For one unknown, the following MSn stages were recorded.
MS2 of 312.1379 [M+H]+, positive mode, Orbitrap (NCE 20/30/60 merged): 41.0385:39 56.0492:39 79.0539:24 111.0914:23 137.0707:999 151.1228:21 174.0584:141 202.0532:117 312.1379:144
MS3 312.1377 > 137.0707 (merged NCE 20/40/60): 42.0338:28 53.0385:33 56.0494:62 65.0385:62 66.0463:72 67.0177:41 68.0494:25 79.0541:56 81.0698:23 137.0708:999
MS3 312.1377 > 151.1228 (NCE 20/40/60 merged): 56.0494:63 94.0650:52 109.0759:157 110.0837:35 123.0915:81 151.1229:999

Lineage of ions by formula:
C14H22N3O3S+ -(C7H13NO2S)-> C7H9N2O+
FORMULA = C14H21N3O3S
SMILES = C=CCN(C(=O)c1c(C)nn(C)c1C)C1CCS(=O)(=O)C1
NAME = N-(1,1-dioxo-1lambda6-thiolan-3-yl)-1,3,5-trimethyl-N-(prop-2-en-1-yl)-1H-pyrazole-4-carboxamide
